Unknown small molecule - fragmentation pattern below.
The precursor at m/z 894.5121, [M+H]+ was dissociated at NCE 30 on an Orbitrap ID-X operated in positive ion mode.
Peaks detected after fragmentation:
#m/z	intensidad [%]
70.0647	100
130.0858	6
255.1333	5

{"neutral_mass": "893.5051", "precursor_ion": "C50H68N7O8+", "fragments": "255.1333 C12H19N2O4+; 130.0858 C6H12NO2+; 70.0647 C4H8N+", "formula": "C50H67N7O8", "rdbe": "21", "groups": "amide; methoxy; aniline nitrogen; carbamate; benzene ring; pyrrolidine", "smiles": "COC(=O)NC(C(=O)N1CCCC1C(=O)Nc1ccc(C2CCC(c3ccc(NC(=O)C4CCCN4C(=O)C(NC(=O)OC)C(C)C)cc3)N2c2ccc(C(C)(C)C)cc2)cc1)C(C)C", "name": "Ombitasvir"}
